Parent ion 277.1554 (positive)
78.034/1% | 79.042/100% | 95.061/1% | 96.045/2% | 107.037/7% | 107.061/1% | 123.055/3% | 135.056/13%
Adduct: [M+H]+
Candidate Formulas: C15H20N2O3 (+2.6 ppm), C13H25O4P (-3.3 ppm), C12H24N2O3S (-9.6 ppm); 14 CHNOPSFCl formulas within 10 ppm
Formula: C15H20N2O3
Groups: ester, amide, methoxy, pyridine
Smiles: COC(=O)C1(CNC(=O)c2ccncc2)CCCCC1
Name: methyl 1-{[(pyridin-4-yl)formamido]methyl}cyclohexane-1-carboxylate
Instrument: Bruker timsTOF Pro 2
Collision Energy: 60 eV
Ccs: 174.7
